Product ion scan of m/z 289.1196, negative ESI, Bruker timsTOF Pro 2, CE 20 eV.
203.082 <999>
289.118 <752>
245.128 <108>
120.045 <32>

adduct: [M-H]-
formula: C15H18N2O4
fragments: 245.128 C14H17N2O2-, 203.082 C11H11N2O2-, 120.045 C7H6NO-
rdbe: 8
groups: carboxylic acid; amide; lactam; benzene ring
smiles: CC(C)N1CCC(NC(=O)c2cccc(C(=O)O)c2)C1=O
